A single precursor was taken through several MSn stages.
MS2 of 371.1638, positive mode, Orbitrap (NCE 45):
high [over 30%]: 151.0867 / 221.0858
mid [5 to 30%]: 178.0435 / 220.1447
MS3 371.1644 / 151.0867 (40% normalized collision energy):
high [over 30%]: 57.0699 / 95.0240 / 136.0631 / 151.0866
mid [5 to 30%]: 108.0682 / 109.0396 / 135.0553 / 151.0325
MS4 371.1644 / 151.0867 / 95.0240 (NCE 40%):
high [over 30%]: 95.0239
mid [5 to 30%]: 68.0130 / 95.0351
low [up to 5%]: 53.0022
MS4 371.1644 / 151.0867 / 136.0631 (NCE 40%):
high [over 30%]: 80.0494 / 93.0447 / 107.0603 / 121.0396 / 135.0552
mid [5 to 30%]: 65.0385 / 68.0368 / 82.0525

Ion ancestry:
C18H23N6OS+, minus C10H12N4S gives C8H11N2O+, minus C4H8 gives C4H3N2O+
C18H23N6OS+, minus C10H12N4S gives C8H11N2O+, minus CH3 gives C7H8N2O+
{"adduct": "[M+H]+", "formula": "C18H22N6OS", "smiles": "CC(C)(C)c1[nH]ncc1C(=O)N1CCN(c2ncnc3sccc23)CC1"}
